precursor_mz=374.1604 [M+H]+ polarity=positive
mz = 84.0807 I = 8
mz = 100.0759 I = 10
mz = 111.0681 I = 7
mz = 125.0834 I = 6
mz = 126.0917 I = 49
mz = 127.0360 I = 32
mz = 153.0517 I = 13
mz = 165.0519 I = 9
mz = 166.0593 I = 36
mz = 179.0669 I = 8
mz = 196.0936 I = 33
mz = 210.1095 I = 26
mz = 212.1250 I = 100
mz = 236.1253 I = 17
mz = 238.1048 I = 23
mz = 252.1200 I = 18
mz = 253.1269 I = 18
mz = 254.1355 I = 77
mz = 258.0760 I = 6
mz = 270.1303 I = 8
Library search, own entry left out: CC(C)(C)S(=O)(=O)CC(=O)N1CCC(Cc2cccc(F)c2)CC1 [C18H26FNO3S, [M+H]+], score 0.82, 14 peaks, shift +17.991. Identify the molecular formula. C18H25F2NO3S. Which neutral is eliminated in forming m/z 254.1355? C4H8O2S. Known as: 1-{4-[(3,4-difluorophenyl)methyl]piperidin-1-yl}-2-(2-methylpropanesulfonyl)ethan-1-one. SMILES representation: CC(C)CS(=O)(=O)CC(=O)N1CCC(Cc2ccc(F)c(F)c2)CC1. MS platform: Bruker timsTOF Pro 2. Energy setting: 40 eV. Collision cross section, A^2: 191.8.
